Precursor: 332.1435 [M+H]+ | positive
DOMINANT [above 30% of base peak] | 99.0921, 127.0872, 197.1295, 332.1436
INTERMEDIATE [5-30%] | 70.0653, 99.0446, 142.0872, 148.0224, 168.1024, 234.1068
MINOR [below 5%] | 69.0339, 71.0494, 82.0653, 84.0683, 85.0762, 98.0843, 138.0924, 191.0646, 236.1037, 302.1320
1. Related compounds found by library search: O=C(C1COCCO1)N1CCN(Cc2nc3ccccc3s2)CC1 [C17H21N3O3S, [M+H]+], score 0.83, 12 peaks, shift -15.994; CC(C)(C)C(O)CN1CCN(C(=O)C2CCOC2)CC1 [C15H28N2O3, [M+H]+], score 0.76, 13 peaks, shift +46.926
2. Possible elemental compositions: C17H21N3O2S (+2.3 ppm), C13H27ClFNO3S (-6.6 ppm), C9H20ClF2N7O2 (+8.2 ppm), C16H20F3NO3 (-10.0 ppm); 55 CHNOPSFCl formulas within 10 ppm
3. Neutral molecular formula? C17H21N3O2S
4. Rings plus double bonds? 9
5. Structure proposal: O=C(C1CCOC1)N1CCN(Cc2nc3ccccc3s2)CC1
6. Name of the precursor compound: 2-{[4-(oxolane-3-carbonyl)piperazin-1-yl]methyl}-1,3-benzothiazole
7. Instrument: Bruker timsTOF Pro 2
8. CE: stepped 20/40/60 eV
9. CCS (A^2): 175.2
